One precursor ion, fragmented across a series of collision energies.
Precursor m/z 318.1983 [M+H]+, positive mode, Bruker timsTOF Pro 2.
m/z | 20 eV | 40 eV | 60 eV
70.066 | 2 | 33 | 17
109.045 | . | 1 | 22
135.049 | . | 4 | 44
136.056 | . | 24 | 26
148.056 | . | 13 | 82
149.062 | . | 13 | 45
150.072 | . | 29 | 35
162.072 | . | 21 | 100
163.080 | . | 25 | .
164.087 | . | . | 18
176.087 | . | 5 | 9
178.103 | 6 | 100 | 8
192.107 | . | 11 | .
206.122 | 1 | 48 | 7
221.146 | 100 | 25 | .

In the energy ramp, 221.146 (C13H18FN2+) starts as the base peak and 162.072 (C10H9FN+) ends as it.
Dominant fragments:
221.146 C13H18FN2+, 206.122 C12H15FN2+, 192.107 C11H13FN2+, 178.103 C11H13FN+, 164.087 C10H11FN+, 163.080 C10H10FN+, 162.072 C10H9FN+, 150.072 C9H9FN+
Composition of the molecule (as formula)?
C18H24FN3O
Q: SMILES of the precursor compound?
CC(NCc1ccco1)c1cc(F)ccc1N1CCN(C)CC1
